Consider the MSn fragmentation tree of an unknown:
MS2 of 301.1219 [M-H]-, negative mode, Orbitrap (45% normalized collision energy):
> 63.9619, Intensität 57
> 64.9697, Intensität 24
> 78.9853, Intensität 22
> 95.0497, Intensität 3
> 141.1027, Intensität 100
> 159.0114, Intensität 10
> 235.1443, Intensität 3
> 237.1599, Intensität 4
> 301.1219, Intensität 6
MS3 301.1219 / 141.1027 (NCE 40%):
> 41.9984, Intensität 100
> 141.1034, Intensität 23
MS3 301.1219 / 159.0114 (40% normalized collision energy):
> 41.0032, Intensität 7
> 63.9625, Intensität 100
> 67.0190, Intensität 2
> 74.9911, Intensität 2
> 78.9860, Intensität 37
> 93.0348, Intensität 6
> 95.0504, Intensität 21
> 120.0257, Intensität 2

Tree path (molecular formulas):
C13H21N2O4S-, minus C6H8O3S gives C7H13N2O-
C13H21N2O4S-, minus C7H14N2O gives C6H7O3S-
1. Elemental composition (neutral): C13H22N2O4S
2. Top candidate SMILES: C1CC(CC(=O)NNC(=O)C2CCCCC2)CS1(=O)=O
